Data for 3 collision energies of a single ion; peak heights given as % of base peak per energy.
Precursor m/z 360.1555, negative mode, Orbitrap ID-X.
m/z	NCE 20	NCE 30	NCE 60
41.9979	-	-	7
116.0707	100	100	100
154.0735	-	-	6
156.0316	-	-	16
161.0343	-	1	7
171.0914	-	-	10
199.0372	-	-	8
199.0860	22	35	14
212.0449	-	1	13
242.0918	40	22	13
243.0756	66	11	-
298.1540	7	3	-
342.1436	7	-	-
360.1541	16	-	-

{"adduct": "[M-H]-", "fragments": "243.0756 C13H11N2O3-; 242.0918 C13H12N3O2-; 116.0707 C5H10NO2-", "formula": "C18H23N3O5", "smiles": "CC(C)C(NC(=O)C(C(C)C)n1c(=O)[nH]c2ccccc2c1=O)C(=O)O"}
